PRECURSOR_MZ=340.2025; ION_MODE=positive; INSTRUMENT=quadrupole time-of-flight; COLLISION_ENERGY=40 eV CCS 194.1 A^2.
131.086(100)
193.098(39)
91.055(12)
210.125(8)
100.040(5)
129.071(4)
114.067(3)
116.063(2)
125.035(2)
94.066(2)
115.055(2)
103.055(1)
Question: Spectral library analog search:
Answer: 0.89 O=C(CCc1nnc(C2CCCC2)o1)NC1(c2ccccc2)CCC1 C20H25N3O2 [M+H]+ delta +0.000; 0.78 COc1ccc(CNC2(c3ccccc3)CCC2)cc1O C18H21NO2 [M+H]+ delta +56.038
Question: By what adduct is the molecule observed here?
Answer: [M+H]+
Question: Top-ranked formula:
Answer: C20H25N3O2
Question: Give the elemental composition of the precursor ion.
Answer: C20H26N3O2+
Question: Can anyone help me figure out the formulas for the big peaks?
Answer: 210.125 C10H16N3O2+; 193.098 C10H13N2O2+; 131.086 C10H11+; 129.071 C10H9+; 114.067 C4H8N3O+; 91.055 C7H7+
Question: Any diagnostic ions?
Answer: 91.055 = benzyl/tropylium
Question: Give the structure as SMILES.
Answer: O=C(CCc1nnc(C2CCCC2)o1)NC1CCCc2ccccc21
